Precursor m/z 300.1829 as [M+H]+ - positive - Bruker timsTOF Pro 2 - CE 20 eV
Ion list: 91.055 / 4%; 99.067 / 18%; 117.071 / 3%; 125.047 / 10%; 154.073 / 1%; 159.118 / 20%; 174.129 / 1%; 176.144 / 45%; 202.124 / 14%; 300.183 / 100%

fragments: 202.124 C13H16NO+, 176.144 C12H18N+, 159.118 C12H15+, 125.047 C4H5N4O+, 99.067 C3H7N4+
formula: C16H21N5O
rdbe: 9
smiles: Cn1ncnc1NC(=O)N1CC(C)(C)CC1c1ccccc1
